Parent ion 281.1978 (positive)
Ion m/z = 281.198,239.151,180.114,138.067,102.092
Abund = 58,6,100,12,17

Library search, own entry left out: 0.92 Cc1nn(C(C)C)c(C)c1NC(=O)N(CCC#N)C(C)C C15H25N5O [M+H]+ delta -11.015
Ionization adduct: [M+H]+
Formula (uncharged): C14H24N4O2
Major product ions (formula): 239.151 C11H19N4O2+; 180.114 C9H14N3O+; 138.067 C6H8N3O+; 102.092 C5H12NO+
Substructures: alcohol, urea, pyrrolidine, pyrazole
What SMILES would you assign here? Cc1nn(C(C)C)c(C)c1NC(=O)N1CCCC1CO
Instrument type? Bruker timsTOF Pro 2
Energy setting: 20 eV
CCS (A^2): 171.2
